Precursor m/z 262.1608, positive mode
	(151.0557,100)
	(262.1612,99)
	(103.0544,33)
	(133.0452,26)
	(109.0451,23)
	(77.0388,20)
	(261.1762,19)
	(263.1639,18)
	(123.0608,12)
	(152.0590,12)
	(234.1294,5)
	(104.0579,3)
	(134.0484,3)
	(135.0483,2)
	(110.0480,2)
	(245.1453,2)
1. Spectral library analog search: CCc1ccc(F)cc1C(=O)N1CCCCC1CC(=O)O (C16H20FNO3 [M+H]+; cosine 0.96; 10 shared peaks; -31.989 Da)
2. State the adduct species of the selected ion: [M+H-NH3]+
3. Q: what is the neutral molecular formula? C16H23FN2O
4. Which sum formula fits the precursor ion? C16H21FNO+
5. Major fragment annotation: 151.0557 C9H8FO+; 133.0452 C9H6F+; 109.0451 C7H6F+; 103.0544 C8H7+; 77.0388 C6H5+
6. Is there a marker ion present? 109.0451 = fluorobenzyl, 77.0388 = phenyl
7. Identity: 2-[1-(2-ethyl-5-fluorobenzoyl)piperidin-2-yl]ethan-1-amine
8. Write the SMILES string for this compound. CCc1ccc(F)cc1C(=O)N1CCCCC1CCN
9. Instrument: Bruker timsTOF Pro 2
10. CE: stepped 20/40/60 eV
11. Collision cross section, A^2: 156.4
